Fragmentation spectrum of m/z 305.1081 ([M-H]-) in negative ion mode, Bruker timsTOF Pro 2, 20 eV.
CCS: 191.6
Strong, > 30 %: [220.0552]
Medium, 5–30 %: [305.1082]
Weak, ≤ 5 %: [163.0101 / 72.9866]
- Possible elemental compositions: C14H18N4O2S (+1.1 ppm), C11H22ClF3N2S (+3.1 ppm), C19H15FN2O (-4.8 ppm), C7H21ClFN6O2P (+5.7 ppm), C10H18N4O7 (-7.1 ppm); 43 CHNOPSFCl formulas within 10 ppm
- Neutral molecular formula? C14H18N4O2S
- Assign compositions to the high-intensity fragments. 220.0552 C10H10N3OS-
- Present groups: methoxy; urea; benzene ring
- Molecular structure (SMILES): COc1cccc(Cc2nnc(NC(=O)NC(C)C)s2)c1
